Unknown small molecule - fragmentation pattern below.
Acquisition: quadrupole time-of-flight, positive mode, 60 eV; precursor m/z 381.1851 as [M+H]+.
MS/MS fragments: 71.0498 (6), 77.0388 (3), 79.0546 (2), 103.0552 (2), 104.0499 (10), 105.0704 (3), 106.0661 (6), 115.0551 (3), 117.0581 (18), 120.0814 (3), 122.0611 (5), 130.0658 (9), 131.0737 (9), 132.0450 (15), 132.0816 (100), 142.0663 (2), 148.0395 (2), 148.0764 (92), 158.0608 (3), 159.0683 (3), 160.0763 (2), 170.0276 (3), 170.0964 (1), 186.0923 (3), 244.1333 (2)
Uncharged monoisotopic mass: 380.1770
Peak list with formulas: 148.0764 C9H10NO+, 132.0816 C9H10N+, 131.0737 C9H9N+, 117.0581 C8H7N+, 104.0499 C7H6N+
Write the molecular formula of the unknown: C19H28N2O4S
Anyone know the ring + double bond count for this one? 7
Enter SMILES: CCN(CC)S(=O)(=O)c1ccc2c(c1)CCCN2C(=O)CC1CCCO1
